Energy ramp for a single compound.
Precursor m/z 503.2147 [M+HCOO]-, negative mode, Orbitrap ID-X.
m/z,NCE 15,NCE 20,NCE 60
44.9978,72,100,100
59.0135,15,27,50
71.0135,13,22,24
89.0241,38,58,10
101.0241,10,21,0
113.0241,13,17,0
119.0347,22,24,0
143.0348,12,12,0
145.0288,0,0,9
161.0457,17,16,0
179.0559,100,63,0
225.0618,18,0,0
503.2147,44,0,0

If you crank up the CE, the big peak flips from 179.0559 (C6H11O6-) to 44.9978 (CHO2-).
fragments: 179.0559 C6H11O6-, 161.0457 C6H9O5-, 143.0348 C6H7O4-, 119.0347 C4H7O4-, 113.0241 C5H5O3-, 101.0241 C4H5O3-, 89.0241 C3H5O3-, 71.0135 C3H3O2-
formula: C22H34O10
class: Prenol lipids
smiles: C=C(C(=O)OC)C1CCC2(C)C(OC3OC(CO)C(O)C(O)C3O)CC(=O)C(C)C2C1O
